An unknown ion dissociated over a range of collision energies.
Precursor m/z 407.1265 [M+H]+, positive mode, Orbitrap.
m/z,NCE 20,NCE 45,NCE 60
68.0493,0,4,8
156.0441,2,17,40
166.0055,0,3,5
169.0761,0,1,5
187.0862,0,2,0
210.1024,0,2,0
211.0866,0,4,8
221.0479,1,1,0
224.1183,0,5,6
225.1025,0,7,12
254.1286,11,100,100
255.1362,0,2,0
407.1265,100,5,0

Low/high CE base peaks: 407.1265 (C22H20ClN4O2+) / 254.1286 (C15H16N3O+).
Give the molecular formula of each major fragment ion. 254.1286 C15H16N3O+, 225.1025 C14H13N2O+, 156.0441 C10H6NO+. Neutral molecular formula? C22H19ClN4O2. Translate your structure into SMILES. CN(C(=O)c1ccc2ncccc2c1)C1CN(Cc2noc3ccc(Cl)cc23)C1.
